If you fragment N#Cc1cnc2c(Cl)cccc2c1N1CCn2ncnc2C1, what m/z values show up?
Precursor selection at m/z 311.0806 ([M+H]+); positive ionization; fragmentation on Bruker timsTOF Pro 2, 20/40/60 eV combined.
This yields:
96.0550 : 30;
153.0457 : 68;
154.0530 : 36;
180.0556 : 190;
181.0645 : 44;
188.0149 : 51;
189.0235 : 20;
193.0667 : 24;
194.0727 : 39;
207.0802 : 62;
215.0264 : 28;
215.0355 : 29;
215.0401 : 25;
216.0334 : 562;
230.0481 : 41;
242.0493 : 47;
259.0861 : 26;
284.0712 : 28;
311.0808 : 1000
CCS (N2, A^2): 242.2
